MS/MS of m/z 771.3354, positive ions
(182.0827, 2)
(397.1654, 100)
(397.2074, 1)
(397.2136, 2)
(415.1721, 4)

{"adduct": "[2M+Na]+", "formula": "C22H22N4O2", "instrument": "Bruker timsTOF Pro 2", "collision_energy": "60 eV", "ccs": "267.8"}
